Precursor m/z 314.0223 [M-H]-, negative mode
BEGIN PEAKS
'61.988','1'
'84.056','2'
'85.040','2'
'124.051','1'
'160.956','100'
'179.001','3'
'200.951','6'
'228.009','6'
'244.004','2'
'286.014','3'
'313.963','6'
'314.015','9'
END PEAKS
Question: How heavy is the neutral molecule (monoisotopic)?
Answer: 315.0290
Question: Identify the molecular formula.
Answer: C11H11Cl2N5O2
Question: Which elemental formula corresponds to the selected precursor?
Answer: C11H10Cl2N5O2-
Question: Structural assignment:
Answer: CCn1nnc(NC(=O)COc2ccc(Cl)cc2Cl)n1
Question: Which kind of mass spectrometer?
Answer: Orbitrap ID-X
Question: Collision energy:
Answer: 20% (normalized)
